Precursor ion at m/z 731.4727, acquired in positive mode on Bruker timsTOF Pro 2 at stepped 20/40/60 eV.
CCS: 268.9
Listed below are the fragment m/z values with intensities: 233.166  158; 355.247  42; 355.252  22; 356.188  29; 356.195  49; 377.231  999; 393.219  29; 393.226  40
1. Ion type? [2M+Na]+
2. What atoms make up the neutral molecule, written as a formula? C21H30N4O
3. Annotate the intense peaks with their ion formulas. 377.231 C21H30N4NaO+; 233.166 C14H21N2O+
4. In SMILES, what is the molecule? Cc1ccc(CC2CN(C(=O)NC(C)Cc3c(C)nn(C)c3C)C2)cc1
5. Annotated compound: 3-[(4-methylphenyl)methyl]-N-[1-(1,3,5-trimethyl-1H-pyrazol-4-yl)propan-2-yl]azetidine-1-carboxamide
